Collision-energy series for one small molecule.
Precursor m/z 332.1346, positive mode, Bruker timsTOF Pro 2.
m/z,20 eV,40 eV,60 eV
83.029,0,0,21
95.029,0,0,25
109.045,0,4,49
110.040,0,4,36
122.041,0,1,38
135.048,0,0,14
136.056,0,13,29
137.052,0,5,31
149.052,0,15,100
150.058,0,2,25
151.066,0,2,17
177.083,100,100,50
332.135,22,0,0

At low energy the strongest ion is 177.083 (C10H10FN2+), but at high energy 149.052 (C8H6FN2+) outgrows it.
Selected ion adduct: [M+H]+. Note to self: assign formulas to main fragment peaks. 177.083 C10H10FN2+, 151.066 C8H8FN2+, 149.052 C8H6FN2+, 137.052 C7H6FN2+, 109.045 C7H6F+. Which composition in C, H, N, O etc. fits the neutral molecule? C16H18FN5S. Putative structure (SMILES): C=CCn1c(C)nnc1SCc1nc2cc(F)ccc2n1CC.
